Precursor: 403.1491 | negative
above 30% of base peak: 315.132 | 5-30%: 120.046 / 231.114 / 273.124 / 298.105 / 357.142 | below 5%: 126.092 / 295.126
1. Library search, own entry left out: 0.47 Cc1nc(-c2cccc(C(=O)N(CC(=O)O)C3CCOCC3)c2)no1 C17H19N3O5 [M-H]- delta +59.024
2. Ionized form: [M+HCOO]-
3. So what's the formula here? C17H21F3N2O3
4. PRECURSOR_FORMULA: C18H22F3N2O5-
5. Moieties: amide, benzene ring, piperidine, trifluoromethyl
6. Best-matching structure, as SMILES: CC(=O)N1CCC(C(=O)NCc2ccc(OCC(F)(F)F)cc2)CC1
7. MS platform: Bruker timsTOF Pro 2
8. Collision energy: 40 eV
9. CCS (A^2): 201.2
